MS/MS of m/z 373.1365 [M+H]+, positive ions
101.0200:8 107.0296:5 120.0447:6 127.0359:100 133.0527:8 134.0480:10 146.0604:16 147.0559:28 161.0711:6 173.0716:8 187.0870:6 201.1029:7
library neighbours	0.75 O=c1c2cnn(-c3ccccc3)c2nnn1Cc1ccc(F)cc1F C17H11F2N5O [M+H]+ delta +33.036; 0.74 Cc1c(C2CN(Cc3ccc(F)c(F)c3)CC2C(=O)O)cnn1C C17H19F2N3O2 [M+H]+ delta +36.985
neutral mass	372.1285
candidate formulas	C14H24Cl2F2N4O (-0.8 ppm), C20H18F2N2O3 (+1.8 ppm), C15H27ClF2N2S2 (+5.4 ppm); 110 CHNOPSFCl formulas within 10 ppm
formula	C20H18F2N2O3
fragments	187.0870 C11H11N2O+, 161.0711 C9H9N2O+, 146.0604 C9H8NO+, 127.0359 C7H5F2+, 120.0447 C7H6NO+, 107.0296 C7H4F+
groups	ester, benzene ring, piperidine, aryl fluoride
smiles	O=C(OCc1cccc(F)c1F)C1CCN(c2nc3ccccc3o2)CC1
instrument	Bruker timsTOF Pro 2
collision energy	60 eV
ccs	181.6
